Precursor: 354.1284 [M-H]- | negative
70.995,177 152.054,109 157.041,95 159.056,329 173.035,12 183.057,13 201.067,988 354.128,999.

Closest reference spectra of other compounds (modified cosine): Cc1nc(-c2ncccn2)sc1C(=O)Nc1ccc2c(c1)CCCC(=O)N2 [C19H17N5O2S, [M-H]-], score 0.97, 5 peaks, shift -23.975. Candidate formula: C19H21N3O2S. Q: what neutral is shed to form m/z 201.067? C8H11NS. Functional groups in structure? amide, lactam, benzene ring, thiazole. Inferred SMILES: Cc1nc(CC2CC2)sc1C(=O)Nc1ccc2c(c1)CCCC(=O)N2. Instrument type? Bruker timsTOF Pro 2. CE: 20/40/60 eV combined. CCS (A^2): 209.5.
